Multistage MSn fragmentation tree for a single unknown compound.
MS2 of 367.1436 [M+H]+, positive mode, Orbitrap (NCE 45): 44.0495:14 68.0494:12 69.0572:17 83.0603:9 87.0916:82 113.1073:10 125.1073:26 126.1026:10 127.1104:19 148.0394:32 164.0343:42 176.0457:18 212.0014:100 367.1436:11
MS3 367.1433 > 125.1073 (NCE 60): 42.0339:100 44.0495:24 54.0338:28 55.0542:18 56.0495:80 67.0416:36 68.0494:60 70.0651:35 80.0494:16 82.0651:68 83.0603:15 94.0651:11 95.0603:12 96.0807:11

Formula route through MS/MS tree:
C16H23N4O4S+ -(C9H10N2O4S)-> C7H13N2+
- What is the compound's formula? C16H22N4O4S
- Can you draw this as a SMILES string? Cn1c(=O)oc2cc(S(=O)(=O)N3CCC(N4CCNCC4)C3)ccc21
